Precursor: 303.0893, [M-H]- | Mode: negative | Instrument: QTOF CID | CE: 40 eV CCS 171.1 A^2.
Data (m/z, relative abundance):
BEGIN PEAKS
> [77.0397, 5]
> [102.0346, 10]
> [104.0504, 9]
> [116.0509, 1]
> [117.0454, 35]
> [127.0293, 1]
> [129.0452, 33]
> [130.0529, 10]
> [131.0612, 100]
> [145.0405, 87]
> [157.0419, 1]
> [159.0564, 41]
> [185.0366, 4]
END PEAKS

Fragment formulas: 159.0564 C9H7N2O-; 145.0405 C8H5N2O-; 131.0612 C8H7N2-; 129.0452 C8H5N2-; 117.0454 C7H5N2-. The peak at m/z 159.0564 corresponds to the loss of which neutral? C8H4N2O. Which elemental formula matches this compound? C17H12N4O2. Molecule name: N-(4-cyanophenyl)-2-(2-oxo-1,2-dihydroquinoxalin-1-yl)acetamide. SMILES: C(#N)c1ccc(NC(=O)Cn2c(=O)cnc3ccccc32)cc1.
